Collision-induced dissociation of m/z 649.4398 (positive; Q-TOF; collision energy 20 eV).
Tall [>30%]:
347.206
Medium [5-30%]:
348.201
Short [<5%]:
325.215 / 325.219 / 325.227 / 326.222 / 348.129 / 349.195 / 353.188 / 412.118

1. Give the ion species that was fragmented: [2M+H]+
2. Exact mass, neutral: 324.2161
3. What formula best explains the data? C16H28N4O3
4. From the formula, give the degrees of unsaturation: 5
